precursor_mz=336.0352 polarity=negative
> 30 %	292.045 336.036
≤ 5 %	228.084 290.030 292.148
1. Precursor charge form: [M-H]-
2. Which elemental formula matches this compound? C15H12FNO5S
3. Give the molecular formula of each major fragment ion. 292.045 C14H11FNO3S-
4. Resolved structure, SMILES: O=C(O)c1cc(F)ccc1NS(=O)(=O)c1ccc2c(c1)COC2
5. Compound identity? 2-(1,3-dihydro-2-benzofuran-5-sulfonamido)-5-fluorobenzoic acid
6. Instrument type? Bruker timsTOF Pro 2
7. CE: 20 eV
8. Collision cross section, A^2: 170.2
